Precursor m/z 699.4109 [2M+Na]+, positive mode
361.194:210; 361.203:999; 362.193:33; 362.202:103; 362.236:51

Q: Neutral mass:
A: 338.2107
Q: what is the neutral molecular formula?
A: C20H26N4O
Q: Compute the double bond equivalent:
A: 10
Q: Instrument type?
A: Bruker timsTOF Pro 2
Q: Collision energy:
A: 20 eV
Q: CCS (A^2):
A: 271.0
